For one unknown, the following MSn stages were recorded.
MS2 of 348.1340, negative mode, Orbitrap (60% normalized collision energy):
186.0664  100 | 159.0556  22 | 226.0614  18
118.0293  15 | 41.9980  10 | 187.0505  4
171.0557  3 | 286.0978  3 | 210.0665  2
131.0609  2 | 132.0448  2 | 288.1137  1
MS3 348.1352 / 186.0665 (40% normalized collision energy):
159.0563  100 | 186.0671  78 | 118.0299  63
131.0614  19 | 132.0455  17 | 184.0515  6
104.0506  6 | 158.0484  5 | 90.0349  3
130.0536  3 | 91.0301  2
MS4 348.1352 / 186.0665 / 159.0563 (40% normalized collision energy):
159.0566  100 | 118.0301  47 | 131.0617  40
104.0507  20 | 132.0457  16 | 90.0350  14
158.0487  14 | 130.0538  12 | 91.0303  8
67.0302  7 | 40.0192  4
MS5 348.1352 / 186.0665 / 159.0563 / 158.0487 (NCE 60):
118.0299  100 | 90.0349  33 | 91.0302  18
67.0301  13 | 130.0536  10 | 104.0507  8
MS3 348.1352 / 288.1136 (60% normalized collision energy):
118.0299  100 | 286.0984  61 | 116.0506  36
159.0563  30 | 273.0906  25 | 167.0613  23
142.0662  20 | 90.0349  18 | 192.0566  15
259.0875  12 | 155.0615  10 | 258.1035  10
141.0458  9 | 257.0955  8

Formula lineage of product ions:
C20H18N3O3-, minus C10H10O2 gives C10H8N3O-, minus CHN gives C9H7N2O-, minus H gives C9H6N2O-
C20H18N3O3-, minus C2H4O2 gives C18H14N3O-
Question: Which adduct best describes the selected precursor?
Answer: [M-H]-
Question: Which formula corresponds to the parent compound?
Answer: C20H19N3O3
Question: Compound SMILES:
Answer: N(C(=O)CCc1ccccc1OC)c1cnc(-c2cccc(O)c2)nc1
